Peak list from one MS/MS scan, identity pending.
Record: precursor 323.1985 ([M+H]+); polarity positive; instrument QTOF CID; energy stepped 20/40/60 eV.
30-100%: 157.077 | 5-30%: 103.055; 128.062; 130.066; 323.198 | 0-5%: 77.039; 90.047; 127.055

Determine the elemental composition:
C18H22N6
In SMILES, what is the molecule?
CCc1nc2n(n1)CC(NCc1ccc(-n3cccn3)cc1)CC2
